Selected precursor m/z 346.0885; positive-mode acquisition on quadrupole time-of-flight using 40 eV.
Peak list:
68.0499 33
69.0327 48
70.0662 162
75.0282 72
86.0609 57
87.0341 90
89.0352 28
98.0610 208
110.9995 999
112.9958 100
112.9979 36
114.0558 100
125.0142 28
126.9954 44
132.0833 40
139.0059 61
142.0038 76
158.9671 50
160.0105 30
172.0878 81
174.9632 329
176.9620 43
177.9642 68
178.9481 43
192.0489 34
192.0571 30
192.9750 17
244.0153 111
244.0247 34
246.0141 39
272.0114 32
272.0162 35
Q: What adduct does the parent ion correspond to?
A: [M+H]+
Q: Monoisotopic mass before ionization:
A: 345.0802
Q: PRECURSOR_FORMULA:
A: C15H21ClNO4S+
Q: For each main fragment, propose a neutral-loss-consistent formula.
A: 174.9632 C6H4ClO2S+, 158.9671 C6H4ClOS+, 114.0558 C5H8NO2+, 110.9995 C6H4Cl+, 98.0610 C5H8NO+, 86.0609 C4H8NO+, 70.0662 C4H8N+, 69.0327 C4H5O+
Q: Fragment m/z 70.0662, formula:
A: C4H8N+
Q: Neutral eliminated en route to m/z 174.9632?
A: C9H17NO2
Q: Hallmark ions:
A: 125.0142 = chlorobenzyl; 70.0662 = pyrrolinium (proline/pyrrolidine immonium)
Q: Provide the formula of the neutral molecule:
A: C15H20ClNO4S
Q: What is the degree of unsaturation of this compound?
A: 6
Q: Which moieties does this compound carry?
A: ester, sulfonamide, benzene ring, pyrrolidine, aryl chloride
Q: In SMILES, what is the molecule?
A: c1cccc(Cl)c1S(=O)(=O)N1CCC(C(=O)OC(C)(C)C)C1
